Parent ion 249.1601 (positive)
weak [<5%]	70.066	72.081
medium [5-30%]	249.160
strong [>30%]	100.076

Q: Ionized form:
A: [M+H]+
Q: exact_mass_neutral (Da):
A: 248.1525
Q: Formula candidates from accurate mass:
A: C7H20N8S (-1.4 ppm), C14H20N2O2 (+1.4 ppm), C9H21ClN6 (+4.8 ppm); 7 CHNOPSFCl formulas within 10 ppm
Q: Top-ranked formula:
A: C14H20N2O2
Q: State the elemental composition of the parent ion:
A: C14H21N2O2+
Q: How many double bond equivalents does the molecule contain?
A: 6
Q: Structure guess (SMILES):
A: Cc1ccc(C)c(NC(=O)CN2CCOCC2)c1
Q: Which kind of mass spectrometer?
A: Bruker timsTOF Pro 2
Q: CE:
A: 20/40/60 eV combined
Q: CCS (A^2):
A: 160.8
